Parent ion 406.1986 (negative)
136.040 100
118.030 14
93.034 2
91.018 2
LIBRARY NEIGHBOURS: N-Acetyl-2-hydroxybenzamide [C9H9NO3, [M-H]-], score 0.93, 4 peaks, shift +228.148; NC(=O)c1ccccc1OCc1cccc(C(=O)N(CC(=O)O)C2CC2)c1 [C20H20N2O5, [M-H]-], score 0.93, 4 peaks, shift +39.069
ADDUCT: [M+HCOO]-
FORMULA: C19H27N3O4
FRAGMENTS: 136.040 C7H6NO2-, 118.030 C7H4NO-
RDBE: 8
SMILES: CCCC(=O)NC1CCCN(C(=O)CCOc2ccccc2C(N)=O)C1
NAME: 2-[3-(3-butanamidopiperidin-1-yl)-3-oxopropoxy]benzamide
INSTRUMENT: Bruker timsTOF Pro 2
COLLISION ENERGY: 40 eV
CCS: 199.5
